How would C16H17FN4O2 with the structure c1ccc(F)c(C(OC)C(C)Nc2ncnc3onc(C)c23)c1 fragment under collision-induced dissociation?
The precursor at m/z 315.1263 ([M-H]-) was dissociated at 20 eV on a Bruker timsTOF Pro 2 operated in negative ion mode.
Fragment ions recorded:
148.053 2
149.046 48 C6H5N4O-
161.047 43 C7H5N4O-
175.062 16 C8H7N4O-
236.083 12
237.043 5
263.094 17 C15H11N4O-
283.098 2 C15H12FN4O-
295.121 33 C16H15N4O2-
315.126 100 C16H16FN4O2-
